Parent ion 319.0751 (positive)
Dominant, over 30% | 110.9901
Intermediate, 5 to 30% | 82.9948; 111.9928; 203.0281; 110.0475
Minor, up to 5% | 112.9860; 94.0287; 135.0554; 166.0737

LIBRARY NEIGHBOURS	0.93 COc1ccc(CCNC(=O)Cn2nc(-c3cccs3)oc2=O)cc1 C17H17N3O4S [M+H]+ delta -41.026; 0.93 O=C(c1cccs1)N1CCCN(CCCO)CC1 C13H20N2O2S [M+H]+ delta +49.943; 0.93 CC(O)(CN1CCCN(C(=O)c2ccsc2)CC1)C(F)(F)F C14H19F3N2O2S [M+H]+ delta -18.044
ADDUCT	[M+H]+
CANDIDATE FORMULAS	C15H14N2O4S (+1.2 ppm), C8H9ClF2N10 (+3.1 ppm), C11H21F2O2PS2 (-3.3 ppm); 77 CHNOPSFCl formulas within 10 ppm
FORMULA	C15H14N2O4S
FRAGMENTS	203.0281 C10H7N2OS+; 110.9901 C5H3OS+; 82.9948 C4H3S+
NAME	N-(7-acetamido-2,3-dihydro-1,4-benzodioxin-6-yl)thiophene-2-carboxamide
SMILES	CC(=O)Nc1cc2c(cc1NC(=O)c1cccs1)OCCO2
INSTRUMENT	Bruker timsTOF Pro 2
COLLISION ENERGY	60 eV
CCS	170.1
